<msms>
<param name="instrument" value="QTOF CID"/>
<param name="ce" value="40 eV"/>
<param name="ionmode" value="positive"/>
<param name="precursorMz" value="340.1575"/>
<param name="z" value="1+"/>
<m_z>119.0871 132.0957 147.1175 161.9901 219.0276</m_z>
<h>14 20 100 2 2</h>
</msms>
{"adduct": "[M+H]+", "formula": "C17H25NO4S", "fragments": "147.1175 C11H15+; 119.0871 C9H11+", "smiles": "CC(C)(C)c1ccc(COC(=O)CN2CCS(=O)(=O)CC2)cc1"}
